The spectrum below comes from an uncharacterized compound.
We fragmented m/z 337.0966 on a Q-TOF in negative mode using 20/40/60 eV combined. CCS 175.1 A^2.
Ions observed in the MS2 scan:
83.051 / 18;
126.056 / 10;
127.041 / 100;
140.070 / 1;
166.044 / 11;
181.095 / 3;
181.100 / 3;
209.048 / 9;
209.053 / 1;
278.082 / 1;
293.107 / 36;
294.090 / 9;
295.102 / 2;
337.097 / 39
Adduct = [M-H]-
Formula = C16H19ClN2O4
Smiles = CC(C)(CC(=O)N1CCNC(=O)C1c1ccccc1Cl)C(=O)O
Name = 4-[2-(2-chlorophenyl)-3-oxopiperazin-1-yl]-2,2-dimethyl-4-oxobutanoic acid
